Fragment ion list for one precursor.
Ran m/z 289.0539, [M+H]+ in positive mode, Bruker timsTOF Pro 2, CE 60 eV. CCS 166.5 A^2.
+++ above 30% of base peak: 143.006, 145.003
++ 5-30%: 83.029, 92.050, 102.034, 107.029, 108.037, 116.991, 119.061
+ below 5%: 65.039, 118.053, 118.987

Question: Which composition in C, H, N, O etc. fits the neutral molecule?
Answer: C15H10ClFN2O
Question: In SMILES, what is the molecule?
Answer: N#Cc1ccc(NC(=O)Cc2c(F)cccc2Cl)cc1
